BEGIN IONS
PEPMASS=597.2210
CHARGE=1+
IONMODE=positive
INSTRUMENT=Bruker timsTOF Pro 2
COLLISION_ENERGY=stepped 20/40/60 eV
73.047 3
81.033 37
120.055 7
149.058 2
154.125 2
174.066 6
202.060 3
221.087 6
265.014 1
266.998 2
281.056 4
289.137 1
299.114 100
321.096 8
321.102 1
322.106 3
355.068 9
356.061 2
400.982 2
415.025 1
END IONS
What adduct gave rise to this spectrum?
[2M+H]+
Based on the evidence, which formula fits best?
C15H14N4O3
Assigned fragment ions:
299.114 C15H15N4O3+, 202.060 C10H8N3O2+, 174.066 C9H8N3O+, 120.055 C6H6N3+, 81.033 C5H5O+
Does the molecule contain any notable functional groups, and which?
amide; pyridine; furan
Identify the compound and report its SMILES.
O=C(CCc1nc(-c2ccccn2)no1)NCc1ccco1
